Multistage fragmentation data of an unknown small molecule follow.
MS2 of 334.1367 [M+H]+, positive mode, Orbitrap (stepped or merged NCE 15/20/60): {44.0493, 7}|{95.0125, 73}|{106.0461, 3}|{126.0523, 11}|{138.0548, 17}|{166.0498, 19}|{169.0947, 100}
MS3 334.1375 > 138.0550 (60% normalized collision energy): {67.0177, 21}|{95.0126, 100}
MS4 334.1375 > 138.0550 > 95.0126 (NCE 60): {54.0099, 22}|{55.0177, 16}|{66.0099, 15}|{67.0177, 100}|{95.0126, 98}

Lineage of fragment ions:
C14H19F3N3O3+ -(C7H11F3N2O)-> C7H8NO2+ -(C2H5N)-> C5H3O2+
MolecularFormula:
C14H18F3N3O3
Write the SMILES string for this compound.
CC(NC(=O)c1ccoc1)C(=O)N1CCN(CC(F)(F)F)CC1
